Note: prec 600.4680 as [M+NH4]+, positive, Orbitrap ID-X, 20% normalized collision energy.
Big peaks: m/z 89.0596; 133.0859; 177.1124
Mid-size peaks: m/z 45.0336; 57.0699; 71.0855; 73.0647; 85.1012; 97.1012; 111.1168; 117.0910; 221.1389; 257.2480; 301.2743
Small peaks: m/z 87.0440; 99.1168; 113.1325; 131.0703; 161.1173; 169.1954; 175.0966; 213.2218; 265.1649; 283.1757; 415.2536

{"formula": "C30H62O10", "groups": "alcohol; long alkyl chain", "smiles": "CCCCCCCCCCCCOCCOCCOCCOCCOCCOCCOCCOCCOCCO", "name": "Polidocanol"}
